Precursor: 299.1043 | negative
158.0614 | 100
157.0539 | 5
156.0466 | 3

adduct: [M-H]-
candidate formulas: C16H22ClFS (+0.3 ppm), C16H16N2O4 (+1.9 ppm), C13H20ClF3O2 (+3.9 ppm), C9H21N2O7P (+9.8 ppm); 42 CHNOPSFCl formulas within 10 ppm
formula: C16H16N2O4
precursor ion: C16H15N2O4-
fragments: 158.0614 C10H8NO-, 157.0539 C10H7NO-
name: (1r,3r)-3-(4-methyl-1-oxo-1,2-dihydroisoquinoline-3-amido)cyclobutane-1-carboxylic acid
smiles: Cc1c(C(=O)NC2CC(C(=O)O)C2)[nH]c(=O)c2ccccc12
instrument: Bruker timsTOF Pro 2
collision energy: 60 eV
ccs: 174.3
